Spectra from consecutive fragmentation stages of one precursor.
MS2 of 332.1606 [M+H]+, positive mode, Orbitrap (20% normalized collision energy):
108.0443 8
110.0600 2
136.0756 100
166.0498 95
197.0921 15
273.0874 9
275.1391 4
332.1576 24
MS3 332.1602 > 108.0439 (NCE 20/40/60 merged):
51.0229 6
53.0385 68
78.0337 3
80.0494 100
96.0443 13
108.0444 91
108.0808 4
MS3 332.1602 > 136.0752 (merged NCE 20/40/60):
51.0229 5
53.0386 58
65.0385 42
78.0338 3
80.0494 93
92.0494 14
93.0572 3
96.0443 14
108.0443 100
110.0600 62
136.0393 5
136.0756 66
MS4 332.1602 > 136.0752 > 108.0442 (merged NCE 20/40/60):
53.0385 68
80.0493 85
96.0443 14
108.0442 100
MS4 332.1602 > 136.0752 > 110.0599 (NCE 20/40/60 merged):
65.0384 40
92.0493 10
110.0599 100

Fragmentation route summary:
C17H22N3O4+ -(C11H16N2O3)-> C6H6NO+
C17H22N3O4+ -(C9H12N2O3)-> C8H10NO+ -(C2H4)-> C6H6NO+
C17H22N3O4+ -(C9H12N2O3)-> C8H10NO+ -(C2H2)-> C6H8NO+
{"formula": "C17H21N3O4", "smiles": "CCOc1ncccc1CN(C)C(=O)c1ccc(OC)nc1OC"}
